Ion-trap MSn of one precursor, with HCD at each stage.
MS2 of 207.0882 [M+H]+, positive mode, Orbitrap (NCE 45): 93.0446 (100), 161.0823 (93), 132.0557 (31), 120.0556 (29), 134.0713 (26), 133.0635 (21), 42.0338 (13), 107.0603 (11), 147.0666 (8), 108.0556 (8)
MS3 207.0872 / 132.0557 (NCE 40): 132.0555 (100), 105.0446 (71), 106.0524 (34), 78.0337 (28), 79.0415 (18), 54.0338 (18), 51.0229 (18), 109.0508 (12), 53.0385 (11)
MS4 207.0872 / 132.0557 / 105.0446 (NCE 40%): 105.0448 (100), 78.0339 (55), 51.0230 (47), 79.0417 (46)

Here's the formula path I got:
C9H11N4O2+, minus C2H5NO2 gives C7H6N3+, minus CHN gives C6H5N2+
Q: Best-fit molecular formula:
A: C9H10N4O2
Q: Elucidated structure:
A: Cn1cc(-c2ccn(CC(=O)O)n2)cn1
